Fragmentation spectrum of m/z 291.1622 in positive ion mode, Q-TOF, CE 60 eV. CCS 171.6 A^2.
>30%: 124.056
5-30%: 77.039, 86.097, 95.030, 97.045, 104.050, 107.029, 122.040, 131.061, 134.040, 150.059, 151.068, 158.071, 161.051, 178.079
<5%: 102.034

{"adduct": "[M+H]+", "formula": "C15H19FN4O", "fragments": "161.051 C9H6FN2+, 158.071 C9H8N3+, 97.045 C6H6F+, 95.030 C6H4F+, 86.097 C5H12N+", "diagnostic_ions": "77.039 = phenyl", "rdbe": "8", "smiles": "CC(C)N(C)CC(=O)Nc1cnn(-c2ccccc2F)c1"}
